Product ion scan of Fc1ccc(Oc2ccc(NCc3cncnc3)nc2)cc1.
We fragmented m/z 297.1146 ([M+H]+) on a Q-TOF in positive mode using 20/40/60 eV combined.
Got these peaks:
81.0450 24 C4H5N2+
93.0454 8
109.0405 20 C5H5N2O+
133.0442 19
148.0563 13
188.0514 10 C11H7FNO+
191.0929 29
204.0697 76 C11H9FN2O+
270.1038 18
297.1154 100 C16H14FN4O+
CCS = 166.3
